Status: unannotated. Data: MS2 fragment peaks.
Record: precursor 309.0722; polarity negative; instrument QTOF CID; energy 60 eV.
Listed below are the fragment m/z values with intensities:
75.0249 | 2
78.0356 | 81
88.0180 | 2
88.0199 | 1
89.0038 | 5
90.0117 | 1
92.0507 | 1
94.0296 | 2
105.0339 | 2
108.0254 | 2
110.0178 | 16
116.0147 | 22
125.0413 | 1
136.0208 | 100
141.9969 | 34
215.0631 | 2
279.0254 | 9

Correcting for [M-H]-, the parent compound comes out at 309.0722 + 1.0073 = 310.0795 Da.
Formula: C14H15FN2O3S, +2.4 ppm, RDBE 8 (one of 64 candidates at 10 ppm).
Breaking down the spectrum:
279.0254 C12H8FN2O3S-, loss of C2H6
141.9969 C5H4NO2S-, loss of C9H10FNO
110.0178 C6H3FO-, loss of C8H11N2O2S
89.0038 C6HO-, loss of C8H13FN2O2S
Fragmentation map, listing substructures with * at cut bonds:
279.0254 *Oc1ccc(C(*)NS(=O)(=O)c2cccnc2)cc1F
141.9969 *S(=O)(=O)c1cccnc1
110.0178 *Oc1ccc(*)cc1F
Top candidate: N-[1-(3-fluoro-4-methoxyphenyl)ethyl]pyridine-3-sulfonamide, C14H15FN2O3S, SMILES c1ccc(S(=O)(=O)NC(C)c2ccc(OC)c(F)c2)cn1
